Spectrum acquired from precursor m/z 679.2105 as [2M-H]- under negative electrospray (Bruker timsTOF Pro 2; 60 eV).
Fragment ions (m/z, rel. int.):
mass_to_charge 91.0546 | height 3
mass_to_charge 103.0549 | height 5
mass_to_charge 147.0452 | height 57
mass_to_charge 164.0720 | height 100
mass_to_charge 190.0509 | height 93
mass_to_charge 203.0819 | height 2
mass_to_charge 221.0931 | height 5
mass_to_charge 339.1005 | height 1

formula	C15H20N2O5S
fragments	221.0931 C11H13N2O3-, 190.0509 C10H8NO3-, 164.0720 C9H10NO2-, 147.0452 C9H7O2-, 103.0549 C8H7-
groups	carboxylic acid; sulfone; urea; benzene ring
smiles	CN(C(=O)NC(Cc1ccccc1)C(=O)O)C1CCS(=O)(=O)C1
